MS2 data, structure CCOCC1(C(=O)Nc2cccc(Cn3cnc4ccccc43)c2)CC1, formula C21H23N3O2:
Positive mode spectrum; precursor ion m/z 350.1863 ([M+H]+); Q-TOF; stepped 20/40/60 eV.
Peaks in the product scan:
MID-SIZE PEAKS [5–30 %]:
91.0547 130.0661 131.0699 141.0696 142.0666 143.0744 146.0605 153.0578 158.0966 160.0762 167.0732 168.0809 188.1074 232.1335
BIG PEAKS [> 30 %]:
186.0917 350.1871
CCS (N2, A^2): 191.8
